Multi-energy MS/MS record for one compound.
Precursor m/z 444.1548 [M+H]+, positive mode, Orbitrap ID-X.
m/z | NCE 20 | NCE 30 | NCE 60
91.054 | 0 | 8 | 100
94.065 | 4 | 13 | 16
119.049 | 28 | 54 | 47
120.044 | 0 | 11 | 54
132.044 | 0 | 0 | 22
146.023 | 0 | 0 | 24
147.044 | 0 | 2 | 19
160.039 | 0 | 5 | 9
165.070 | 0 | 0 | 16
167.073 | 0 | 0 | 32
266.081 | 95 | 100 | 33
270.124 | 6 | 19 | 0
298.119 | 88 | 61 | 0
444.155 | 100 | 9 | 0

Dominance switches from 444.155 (C25H22N3O5+) to 91.054 (C7H7+) across the collision energy range.
fragments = 298.119 C16H16N3O3+; 270.124 C15H16N3O2+; 266.081 C16H12NO3+; 167.073 C12H9N+; 147.044 C9H7O2+; 146.023 C8H4NO2+; 132.044 C8H6NO+; 120.044 C7H6NO+
formula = C25H21N3O5
smiles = CC1Oc2ccc(NC(=O)c3cccc(NC(=O)C4Cc5ccccc5O4)c3)cc2NC1=O
